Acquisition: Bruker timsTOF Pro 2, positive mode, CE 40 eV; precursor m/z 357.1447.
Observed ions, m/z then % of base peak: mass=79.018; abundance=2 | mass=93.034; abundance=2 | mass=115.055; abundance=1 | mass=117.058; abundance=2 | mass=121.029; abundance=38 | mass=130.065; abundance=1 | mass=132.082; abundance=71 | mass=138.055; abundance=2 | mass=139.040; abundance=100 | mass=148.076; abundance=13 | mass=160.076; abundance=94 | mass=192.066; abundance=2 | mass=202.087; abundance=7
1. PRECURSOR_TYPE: [M+H]+
2. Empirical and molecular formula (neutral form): C19H20N2O5
3. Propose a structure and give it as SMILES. Cc1oc(CNC(=O)CCN2C(=O)CCc3ccccc32)cc1C(=O)O
